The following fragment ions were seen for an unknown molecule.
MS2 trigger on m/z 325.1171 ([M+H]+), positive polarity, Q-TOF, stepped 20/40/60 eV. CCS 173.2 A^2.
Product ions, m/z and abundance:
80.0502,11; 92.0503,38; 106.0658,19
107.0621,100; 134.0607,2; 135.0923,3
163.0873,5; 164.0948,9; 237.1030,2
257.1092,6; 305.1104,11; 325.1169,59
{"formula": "C16H15F3N2O2", "groups": "amide, benzene ring, pyridine, trifluoromethyl", "smiles": "CC(Oc1ccccc1C(F)(F)F)C(=O)NCc1cccnc1", "name": "N-[(pyridin-3-yl)methyl]-2-[2-(trifluoromethyl)phenoxy]propanamide"}
